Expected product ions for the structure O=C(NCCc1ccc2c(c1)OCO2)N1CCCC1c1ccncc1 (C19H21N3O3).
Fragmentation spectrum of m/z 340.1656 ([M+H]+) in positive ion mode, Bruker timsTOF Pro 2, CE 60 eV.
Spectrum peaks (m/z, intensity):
above 30% of base peak | 80.050 [C5H6N+] / 147.092 [C9H11N2+]
5-30% | 70.066 [C4H8N+] / 91.054 [C7H7+] / 93.058 [C6H7N+] / 94.065 [C6H8N+] / 106.066 [C7H8N+] / 117.057 [C8H7N+] / 119.049 [C8H7O+] / 119.061 [C7H7N2+] / 120.081 [C8H10N+] / 121.076 [C7H9N2+] / 130.066 [C9H8N+] / 132.068 [C8H8N2+] / 145.076 [C9H9N2+] / 147.056 [C8H7N2O+]
Collision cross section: 174.4
